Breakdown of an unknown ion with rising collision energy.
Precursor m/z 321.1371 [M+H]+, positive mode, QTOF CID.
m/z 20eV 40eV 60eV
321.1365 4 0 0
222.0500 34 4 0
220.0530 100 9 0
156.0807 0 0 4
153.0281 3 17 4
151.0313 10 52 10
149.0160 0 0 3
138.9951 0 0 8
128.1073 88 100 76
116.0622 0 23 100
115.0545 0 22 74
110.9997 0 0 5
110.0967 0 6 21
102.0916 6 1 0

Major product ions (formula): 220.0530 C12H11ClNO+, 128.1073 C7H14NO+, 110.0967 C7H12N+
Determine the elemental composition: C17H21ClN2O2
Predicted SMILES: Cc1nc(C(C)N2CC(C)C(O)C2)oc1-c1ccc(Cl)cc1
